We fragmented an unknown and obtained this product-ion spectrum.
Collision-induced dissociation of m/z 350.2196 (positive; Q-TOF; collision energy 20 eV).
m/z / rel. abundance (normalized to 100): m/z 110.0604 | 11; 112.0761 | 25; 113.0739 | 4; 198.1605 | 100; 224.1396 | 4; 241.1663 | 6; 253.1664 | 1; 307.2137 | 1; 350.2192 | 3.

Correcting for [M+H]+, the parent compound comes out at 350.2196 - 1.0073 = 349.2123 Da.
10 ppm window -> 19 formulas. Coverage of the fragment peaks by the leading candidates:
C17H27N5O3 +2.7 ppm, 98%
C12H28ClN9O +5.1 ppm, 98%
C11H28N9O2P +5.6 ppm, 98%
C12H25F2N9O -7.7 ppm, 98%
C15H26F3N5O +9.7 ppm, 98%
Result: C17H27N5O3 (+2.7 ppm, RDBE 7). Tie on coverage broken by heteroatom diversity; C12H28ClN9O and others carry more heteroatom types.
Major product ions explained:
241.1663 C11H21N4O2+, loss of C6H7NO
224.1396 C11H18N3O2+, loss of C6H10N2O
198.1605 C10H20N3O+, loss of C7H8N2O2
112.0761 C6H10NO+, loss of C11H18N4O2
110.0604 C6H8NO+, loss of C11H20N4O2
For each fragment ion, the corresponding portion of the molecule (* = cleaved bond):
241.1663 *NC(=O)N1CCN(C(=O)N2CCCCC2)CC1
224.1396 *C(=O)N1CCN(C(=O)N2CCCCC2)CC1
198.1605 *N1CCN(C(=O)N2CCCCC2)CC1
112.0761 *C(=O)N1CCCCC1
Our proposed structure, CCc1ncc(CNC(=O)N2CCN(C(=O)N3CCCCC3)CC2)o1, matches the formula C17H27N5O3.
